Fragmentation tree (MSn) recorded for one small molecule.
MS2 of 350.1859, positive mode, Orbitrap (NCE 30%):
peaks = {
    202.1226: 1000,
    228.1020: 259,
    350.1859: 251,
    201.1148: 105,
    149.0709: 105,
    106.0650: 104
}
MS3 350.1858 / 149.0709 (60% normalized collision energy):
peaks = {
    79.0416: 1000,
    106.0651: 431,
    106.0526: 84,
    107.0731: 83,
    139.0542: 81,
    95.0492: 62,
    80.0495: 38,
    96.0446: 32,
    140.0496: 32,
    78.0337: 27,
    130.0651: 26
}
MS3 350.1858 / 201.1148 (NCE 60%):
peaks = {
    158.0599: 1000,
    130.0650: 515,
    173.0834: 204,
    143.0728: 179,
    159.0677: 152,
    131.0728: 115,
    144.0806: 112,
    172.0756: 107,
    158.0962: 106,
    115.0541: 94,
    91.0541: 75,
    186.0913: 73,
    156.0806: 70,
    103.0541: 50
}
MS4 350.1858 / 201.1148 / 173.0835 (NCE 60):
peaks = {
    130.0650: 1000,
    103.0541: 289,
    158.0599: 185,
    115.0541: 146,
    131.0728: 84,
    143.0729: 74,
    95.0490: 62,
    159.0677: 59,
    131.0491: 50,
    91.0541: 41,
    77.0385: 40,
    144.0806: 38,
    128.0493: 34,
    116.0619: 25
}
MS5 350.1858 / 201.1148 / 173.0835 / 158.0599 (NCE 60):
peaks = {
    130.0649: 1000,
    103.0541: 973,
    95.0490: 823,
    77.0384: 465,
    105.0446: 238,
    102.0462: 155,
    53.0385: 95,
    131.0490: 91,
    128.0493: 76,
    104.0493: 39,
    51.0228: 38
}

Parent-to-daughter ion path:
C21H24N3O2+, minus C13H15NO gives C8H9N2O+
C21H24N3O2+, minus C8H9N2O gives C13H15NO+, minus C2H4 gives C11H11NO+, minus CH3 gives C10H8NO+
{"adduct": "[M+H]+", "formula": "C21H23N3O2", "smiles": "CCn1cc(-c2ccc(OC)cc2)cc1C(=O)NC(C)c1cccnc1", "name": "1-ETHYL-4-(4-METHOXYPHENYL)-N-[1-(PYRIDIN-3-YL)ETHYL]-1H-PYRROLE-2-CARBOXAMIDE"}
